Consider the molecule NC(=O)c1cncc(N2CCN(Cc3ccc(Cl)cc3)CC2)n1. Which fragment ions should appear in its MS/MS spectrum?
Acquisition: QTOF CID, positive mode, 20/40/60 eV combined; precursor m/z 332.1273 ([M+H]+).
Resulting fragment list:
**HIGH** 125.0157 [C7H6Cl+]; 332.1281 [C16H19ClN5O+]
**MID** 89.0393 [C7H5+]; 287.1070 [C15H16ClN4+]
**LOW** 99.0004; 161.0828 [C8H9N4+]; 206.1045 [C9H12N5O+]
CCS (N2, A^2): 175.4
